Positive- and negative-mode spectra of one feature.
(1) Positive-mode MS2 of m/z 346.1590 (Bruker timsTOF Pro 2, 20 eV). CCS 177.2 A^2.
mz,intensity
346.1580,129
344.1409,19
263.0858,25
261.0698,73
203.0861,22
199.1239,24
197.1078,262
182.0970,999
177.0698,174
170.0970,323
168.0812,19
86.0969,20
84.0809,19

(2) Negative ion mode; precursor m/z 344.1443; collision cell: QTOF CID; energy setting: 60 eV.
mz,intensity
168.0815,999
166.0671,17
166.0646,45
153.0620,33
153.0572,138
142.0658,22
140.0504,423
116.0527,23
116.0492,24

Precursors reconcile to 345.1517 from 346.1590 as [M+H]+; 345.1516 from 344.1443 as [M-H]-.
1. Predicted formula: C18H23N3O2S
2. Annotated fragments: from the [M-H]- precursor, 140.0504 C10H6N-
3. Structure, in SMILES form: O=S(=O)(N1CC=C(c2c[nH]c3ccccc23)CC1)N1CCCCC1
